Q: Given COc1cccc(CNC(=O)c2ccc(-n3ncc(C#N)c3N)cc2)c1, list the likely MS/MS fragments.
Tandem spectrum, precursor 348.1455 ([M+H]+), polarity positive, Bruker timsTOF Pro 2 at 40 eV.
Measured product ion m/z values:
121.065 100 C8H9O+
91.055 20 C7H7+
211.063 17 C11H7N4O+
77.039 5 C6H5+
156.056 3 C9H6N3+
183.068 2 C10H7N4+
106.042 2
CCS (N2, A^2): 194.3
